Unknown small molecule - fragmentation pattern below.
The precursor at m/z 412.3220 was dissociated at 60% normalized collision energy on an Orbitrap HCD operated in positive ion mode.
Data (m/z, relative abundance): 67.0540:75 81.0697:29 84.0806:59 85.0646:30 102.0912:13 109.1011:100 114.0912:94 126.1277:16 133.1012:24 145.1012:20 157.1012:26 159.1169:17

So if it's [M+H]+, the molecule itself is 412.3220 - 1.0073 = 411.3147 Da.
Considering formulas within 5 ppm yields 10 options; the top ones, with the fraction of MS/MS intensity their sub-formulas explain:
C24H42FNO3 -0.4 ppm, 88%
C20H41N7S +0.7 ppm, 68%
C27H41NO2 +2.4 ppm, 100%
C22H42ClN5 +4.5 ppm, 60%
The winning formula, C27H41NO2, shows a +2.4 ppm deviation and RDBE 8.
Proposed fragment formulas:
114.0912 C6H12NO+, loss of C21H30O
109.1011 C8H13+, loss of C19H29NO2
85.0646 C5H9O+, loss of C22H33NO
84.0806 C5H10N+, loss of C22H32O2; tetrahydropyridinium (piperidine type)
67.0540 C5H7+, loss of C22H35NO2
Structural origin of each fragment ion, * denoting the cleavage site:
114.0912 *OC1CC(C)CNC1*
What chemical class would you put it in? Lipids and lipid-like molecules / Steroids and steroid derivatives
Genus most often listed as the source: Veratrum
Annotated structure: Cyclopamine (C27H41NO2), CC1=C2CC3C(CC=C4CC(O)CCC43C)C2CCC12OC1CC(C)CNC1C2C
